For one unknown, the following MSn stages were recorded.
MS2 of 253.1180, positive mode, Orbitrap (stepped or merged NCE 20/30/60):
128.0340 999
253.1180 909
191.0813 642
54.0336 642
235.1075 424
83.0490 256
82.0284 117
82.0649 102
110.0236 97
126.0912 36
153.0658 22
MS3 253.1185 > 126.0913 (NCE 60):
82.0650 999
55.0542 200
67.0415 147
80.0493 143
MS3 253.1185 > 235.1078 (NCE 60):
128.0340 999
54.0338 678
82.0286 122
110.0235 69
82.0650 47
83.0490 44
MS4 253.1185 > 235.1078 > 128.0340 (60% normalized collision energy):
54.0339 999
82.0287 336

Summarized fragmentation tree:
C12H17N2O4+ -(C5H5NO3)-> C7H12NO+
C12H17N2O4+ -(H2O)-> C12H15N2O3+
Adduct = [M+H]+
Formula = C12H16N2O4
Smiles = Cc1nc(C(=O)N2CCC(CC(=O)O)CC2)co1
